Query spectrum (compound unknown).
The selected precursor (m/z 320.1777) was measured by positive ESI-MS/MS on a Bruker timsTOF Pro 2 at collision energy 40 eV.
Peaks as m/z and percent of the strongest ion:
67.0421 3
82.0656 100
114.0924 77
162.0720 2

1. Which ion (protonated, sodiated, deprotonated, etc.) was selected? [M+H]+
2. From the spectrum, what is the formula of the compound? C17H22FN3O2
3. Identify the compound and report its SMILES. COC1CC(C(=O)NCCc2c[nH]c3ccc(F)cc23)N(C)C1
